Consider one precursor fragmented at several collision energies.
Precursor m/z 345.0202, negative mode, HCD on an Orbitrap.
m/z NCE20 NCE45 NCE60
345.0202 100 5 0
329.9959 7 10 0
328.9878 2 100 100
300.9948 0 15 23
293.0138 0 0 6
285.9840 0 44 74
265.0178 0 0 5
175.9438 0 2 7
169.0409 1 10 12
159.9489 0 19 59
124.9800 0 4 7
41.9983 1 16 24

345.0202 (C17H11Cl2N2O2-) dominates at low energy and 328.9878 (C16H7Cl2N2O2-) at high energy.
{"adduct": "[M-H]-", "fragments": "329.9959 C16H8Cl2N2O2-, 328.9878 C16H7Cl2N2O2-, 300.9948 C15H7Cl2N2O-, 169.0409 C10H5N2O-, 159.9489 C6H2Cl2O-, 41.9983 CNO-", "formula": "C17H12Cl2N2O2", "smiles": "COc1c(Cl)cc(C(=O)Nc2cccc3ncccc23)cc1Cl", "name": "3,5-dichloro-4-methoxy-N-(5-quinolinyl)benzamide"}
